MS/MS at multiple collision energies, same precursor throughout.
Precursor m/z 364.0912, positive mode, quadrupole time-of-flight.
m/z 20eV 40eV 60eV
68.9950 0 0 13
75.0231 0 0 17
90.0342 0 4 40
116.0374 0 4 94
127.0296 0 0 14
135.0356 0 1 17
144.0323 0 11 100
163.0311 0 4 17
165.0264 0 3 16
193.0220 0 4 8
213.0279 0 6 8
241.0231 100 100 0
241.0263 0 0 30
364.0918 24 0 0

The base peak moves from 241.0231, C10H4F3N2O2+, at the lowest energy to 144.0323, C8H4N2O+, at the highest.
Question: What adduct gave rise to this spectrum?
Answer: [M+H]+
Question: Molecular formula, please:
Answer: C17H12F3N3O3
Question: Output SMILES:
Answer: Cc1ccc(O)c(NC(=O)c2ccc(-c3noc(C(F)(F)F)n3)cc2)c1
Question: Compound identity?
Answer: N-(2-hydroxy-5-methylphenyl)-4-[5-(trifluoromethyl)-1,2,4-oxadiazol-3-yl]benzamide
